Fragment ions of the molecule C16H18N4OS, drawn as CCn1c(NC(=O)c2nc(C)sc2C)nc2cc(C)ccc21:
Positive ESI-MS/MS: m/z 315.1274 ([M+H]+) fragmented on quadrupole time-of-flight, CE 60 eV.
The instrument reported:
m/z           norm. int.    label
=========================================
70.996        569
73.011        80
83.967        64
98.990        1000
106.066       38
112.022       96            C5H6NS+
114.038       101           C5H8NS+
131.061       49            C8H7N2+
140.017       922           C6H6NOS+
146.072       122           C8H8N3+
147.079       65
148.087       57            C8H10N3+
159.044       72
172.051       43            C9H6N3O+
173.058       37            C9H7N3O+
174.067       335           C9H8N3O+
184.087       100           C11H10N3+
202.098       39            C11H12N3O+
CCS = 174.6
